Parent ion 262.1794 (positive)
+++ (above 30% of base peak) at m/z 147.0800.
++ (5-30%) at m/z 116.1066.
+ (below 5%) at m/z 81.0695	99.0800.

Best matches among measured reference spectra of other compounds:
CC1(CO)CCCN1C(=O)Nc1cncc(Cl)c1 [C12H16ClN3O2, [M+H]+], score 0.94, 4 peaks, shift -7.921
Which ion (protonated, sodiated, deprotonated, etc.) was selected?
[M+H]+
Neutral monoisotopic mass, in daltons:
261.1729
Identify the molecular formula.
C16H23NO2
Exercise: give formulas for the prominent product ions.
147.0800 C10H11O+; 116.1066 C6H14NO+
Compute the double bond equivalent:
6
Tentative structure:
Oc1ccc2c(c1)C(NC1CCC(O)CC1)CCC2
Instrument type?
Orbitrap ID-X
Collision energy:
20% (normalized)
